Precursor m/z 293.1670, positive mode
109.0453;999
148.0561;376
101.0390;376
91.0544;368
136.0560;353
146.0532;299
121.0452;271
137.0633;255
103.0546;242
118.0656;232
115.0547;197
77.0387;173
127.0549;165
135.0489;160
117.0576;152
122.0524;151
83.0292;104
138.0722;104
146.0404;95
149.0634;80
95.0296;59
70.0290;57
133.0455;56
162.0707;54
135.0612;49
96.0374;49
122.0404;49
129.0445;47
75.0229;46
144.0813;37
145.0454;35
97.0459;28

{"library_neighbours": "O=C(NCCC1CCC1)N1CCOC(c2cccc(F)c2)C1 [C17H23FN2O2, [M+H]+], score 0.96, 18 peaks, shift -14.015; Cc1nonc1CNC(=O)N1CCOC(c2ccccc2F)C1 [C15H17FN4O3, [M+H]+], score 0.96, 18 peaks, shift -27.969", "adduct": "[M+H]+", "formula": "C16H21FN2O2", "rdbe": "7", "smiles": "O=C(NCCC1CC1)N1CCOC(c2cccc(F)c2)C1", "instrument": "Bruker timsTOF Pro 2", "collision_energy": "60 eV", "ccs": "170.9"}
